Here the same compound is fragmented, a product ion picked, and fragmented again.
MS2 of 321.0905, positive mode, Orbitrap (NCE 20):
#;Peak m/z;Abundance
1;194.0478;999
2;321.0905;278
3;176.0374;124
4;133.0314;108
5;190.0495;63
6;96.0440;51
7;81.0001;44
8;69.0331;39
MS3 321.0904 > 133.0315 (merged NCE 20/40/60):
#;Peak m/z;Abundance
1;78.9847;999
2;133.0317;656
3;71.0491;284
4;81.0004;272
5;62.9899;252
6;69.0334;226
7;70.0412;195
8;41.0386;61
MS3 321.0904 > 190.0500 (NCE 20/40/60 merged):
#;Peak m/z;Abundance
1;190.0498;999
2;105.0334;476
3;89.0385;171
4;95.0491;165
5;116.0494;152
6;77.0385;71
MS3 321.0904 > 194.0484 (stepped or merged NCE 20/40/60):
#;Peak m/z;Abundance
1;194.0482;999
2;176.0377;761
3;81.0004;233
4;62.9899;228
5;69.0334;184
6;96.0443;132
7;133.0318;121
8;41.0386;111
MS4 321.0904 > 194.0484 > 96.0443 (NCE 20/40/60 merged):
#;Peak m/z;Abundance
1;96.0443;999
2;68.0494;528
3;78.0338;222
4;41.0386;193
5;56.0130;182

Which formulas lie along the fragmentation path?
C15H17N2O4S+ -(C10H8N2O2)-> C5H9O2S+
{"adduct": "[M+H]+", "formula": "C15H16N2O4S", "smiles": "CS(=O)(=O)C1CCN(C(=O)c2cc(-c3ccccc3)on2)C1"}
